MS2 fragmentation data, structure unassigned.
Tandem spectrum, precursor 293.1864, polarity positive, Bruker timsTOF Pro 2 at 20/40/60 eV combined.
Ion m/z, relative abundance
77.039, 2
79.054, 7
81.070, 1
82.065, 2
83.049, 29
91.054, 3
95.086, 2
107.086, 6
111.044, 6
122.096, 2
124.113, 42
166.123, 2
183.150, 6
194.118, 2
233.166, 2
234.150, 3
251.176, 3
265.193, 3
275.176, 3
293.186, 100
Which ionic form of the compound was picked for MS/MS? [M+H]+. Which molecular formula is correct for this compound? C16H24N2O3. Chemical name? N-{[(1R,3R,5S)-8-{2-oxabicyclo[2.1.1]hexane-1-carbonyl}-8-azabicyclo[3.2.1]octan-3-yl]methyl}acetamide. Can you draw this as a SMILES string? CC(=O)NCC1CC2CCC(C1)N2C(=O)C12CC(CO1)C2.
